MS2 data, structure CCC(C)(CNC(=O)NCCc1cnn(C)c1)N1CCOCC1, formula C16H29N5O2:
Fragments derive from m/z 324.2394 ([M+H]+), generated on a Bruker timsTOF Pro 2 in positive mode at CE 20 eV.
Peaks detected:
strong (>30%): 237.1716 324.2400
medium (5-30%): 86.0964 126.1030 152.0822 109.0765 199.1444 169.1091
weak (<5%): 173.1648 88.0754
